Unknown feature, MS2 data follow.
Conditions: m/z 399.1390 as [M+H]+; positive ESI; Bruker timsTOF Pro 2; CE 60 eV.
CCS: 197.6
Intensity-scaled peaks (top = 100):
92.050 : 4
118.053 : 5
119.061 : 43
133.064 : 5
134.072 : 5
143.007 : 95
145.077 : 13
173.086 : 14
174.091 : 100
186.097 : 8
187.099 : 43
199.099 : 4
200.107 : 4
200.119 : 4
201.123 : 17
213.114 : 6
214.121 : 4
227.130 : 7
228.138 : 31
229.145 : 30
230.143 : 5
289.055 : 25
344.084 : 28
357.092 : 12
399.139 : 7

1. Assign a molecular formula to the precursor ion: C21H21ClFN4O+
2. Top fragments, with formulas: 357.092 C18H15ClFN4O+; 344.084 C17H14ClFN4O+; 229.145 C13H17N4+; 227.130 C13H15N4+; 143.007 C7H5ClF+
3. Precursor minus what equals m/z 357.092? C3H6
4. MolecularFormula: C21H20ClFN4O
5. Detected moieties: amide; benzene ring; aryl fluoride; aryl chloride
6. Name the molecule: 2-(2-chloro-6-fluorophenyl)-N-(3-{5H,6H,7H,8H,9H-[1,2,4]triazolo[4,3-a]azepin-3-yl}phenyl)acetamide
7. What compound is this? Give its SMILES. O=C(Cc1c(F)cccc1Cl)Nc1cccc(-c2nnc3n2CCCCC3)c1
